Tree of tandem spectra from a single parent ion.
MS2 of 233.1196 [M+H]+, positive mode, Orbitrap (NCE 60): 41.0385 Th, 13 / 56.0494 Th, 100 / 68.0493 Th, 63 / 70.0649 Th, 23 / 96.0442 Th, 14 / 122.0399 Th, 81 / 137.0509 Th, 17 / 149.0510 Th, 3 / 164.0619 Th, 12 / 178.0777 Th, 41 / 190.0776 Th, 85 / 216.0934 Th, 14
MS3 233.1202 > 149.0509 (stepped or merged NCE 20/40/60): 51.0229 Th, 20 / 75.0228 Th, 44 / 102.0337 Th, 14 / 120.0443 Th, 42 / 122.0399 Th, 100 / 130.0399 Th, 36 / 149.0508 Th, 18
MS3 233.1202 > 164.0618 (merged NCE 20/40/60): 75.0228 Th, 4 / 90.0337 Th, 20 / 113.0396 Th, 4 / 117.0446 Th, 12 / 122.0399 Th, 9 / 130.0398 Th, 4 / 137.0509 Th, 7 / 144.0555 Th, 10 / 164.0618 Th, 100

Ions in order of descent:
C12H14FN4+ -(C4H7N)-> C8H7FN3+
Q: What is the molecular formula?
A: C12H13FN4
Q: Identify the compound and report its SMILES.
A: NC1CCc2nnc(-c3ccccc3F)n2C1
